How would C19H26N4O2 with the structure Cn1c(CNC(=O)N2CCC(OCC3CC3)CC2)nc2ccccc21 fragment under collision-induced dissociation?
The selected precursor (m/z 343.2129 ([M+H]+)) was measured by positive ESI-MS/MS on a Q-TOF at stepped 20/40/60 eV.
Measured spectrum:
Dominant [>30%]:
145.0767 [C9H9N2+], 188.0833 [C10H10N3O+]
Intermediate [5-30%]:
156.1394 [C9H18NO+]
Minor [<5%]:
84.0814 [C5H10N+], 343.2130 [C19H27N4O2+]
